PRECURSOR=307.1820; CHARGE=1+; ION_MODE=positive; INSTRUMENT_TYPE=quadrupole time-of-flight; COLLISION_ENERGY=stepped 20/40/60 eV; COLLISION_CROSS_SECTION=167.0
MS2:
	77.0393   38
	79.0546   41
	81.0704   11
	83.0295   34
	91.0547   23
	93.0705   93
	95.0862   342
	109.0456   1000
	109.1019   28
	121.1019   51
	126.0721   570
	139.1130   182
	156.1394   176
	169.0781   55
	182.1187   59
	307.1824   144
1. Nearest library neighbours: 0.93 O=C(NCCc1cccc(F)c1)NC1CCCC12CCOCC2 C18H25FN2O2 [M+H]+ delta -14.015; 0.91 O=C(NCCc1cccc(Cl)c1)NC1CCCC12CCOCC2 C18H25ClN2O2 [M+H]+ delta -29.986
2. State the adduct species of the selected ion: [M+H]+
3. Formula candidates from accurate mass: C17H23FN2O2 (+1.2 ppm), C17H26N2OS (-6.1 ppm), C13H19FN8 (+10.0 ppm); 18 CHNOPSFCl formulas within 10 ppm
4. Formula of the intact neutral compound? C17H23FN2O2
5. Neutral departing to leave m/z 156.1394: C8H6FNO
6. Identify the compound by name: 1-[(2-fluorophenyl)methyl]-3-{8-oxaspiro[4.5]decan-1-yl}urea
7. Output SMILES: c1cccc(F)c1CNC(=O)NC1CCCC12CCOCC2
